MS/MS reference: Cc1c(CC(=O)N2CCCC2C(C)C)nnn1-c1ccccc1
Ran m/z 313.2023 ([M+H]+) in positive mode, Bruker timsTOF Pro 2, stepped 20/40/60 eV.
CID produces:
77.0388 9%; 84.0811 32%; 95.0863 12%; 97.1017 9%; 98.0971 19%; 112.1128 10%; 114.1287 20%; 130.0659 7%; 140.1078 77%; 143.0735 12%; 144.0816 100%; 146.0967 11%; 172.0763 8%; 189.1029 8%; 285.1960 11%; 313.2026 83%
